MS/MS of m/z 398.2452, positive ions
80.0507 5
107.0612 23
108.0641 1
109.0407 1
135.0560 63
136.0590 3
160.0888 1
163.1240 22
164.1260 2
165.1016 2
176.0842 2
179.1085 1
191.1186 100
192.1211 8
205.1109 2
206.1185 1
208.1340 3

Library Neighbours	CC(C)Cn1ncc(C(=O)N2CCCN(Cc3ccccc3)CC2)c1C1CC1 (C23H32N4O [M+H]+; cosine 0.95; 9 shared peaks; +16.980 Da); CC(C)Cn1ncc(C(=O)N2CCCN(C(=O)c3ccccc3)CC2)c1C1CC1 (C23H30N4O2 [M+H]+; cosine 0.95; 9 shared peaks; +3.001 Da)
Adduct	[M+H]+
Formula	C23H31N3O3
Fragments	208.1340 C12H18NO2+; 191.1186 C11H15N2O+; 163.1240 C10H15N2+; 135.0560 C7H7N2O+; 107.0612 C6H7N2+; 80.0507 C5H6N+
Groups	amide, methoxy, benzene ring, pyrrolidine, pyrazole
Smiles	n1cc(C(=O)N2CCC(c3cc(OC)cc(OC)c3)C2)c(C2CC2)n1CC(C)C
Instrument	Bruker timsTOF Pro 2
Collision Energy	40 eV
Ccs	203.6
